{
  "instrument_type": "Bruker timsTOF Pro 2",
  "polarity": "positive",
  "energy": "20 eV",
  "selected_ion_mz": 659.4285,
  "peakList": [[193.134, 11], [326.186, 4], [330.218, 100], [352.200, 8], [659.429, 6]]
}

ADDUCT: [2M+H]+
NEUTRAL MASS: 329.2103
PRECURSOR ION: C38H55N6O4+
FRAGMENTS: 330.218 C19H28N3O2+; 193.134 C11H17N2O+
FORMULA: C19H27N3O2
RDBE: 8
GROUPS: amide; urea; benzene ring
SMILES: CC(C)C(=O)Nc1cccc(CNC(=O)NCC2CC=CCC2)c1
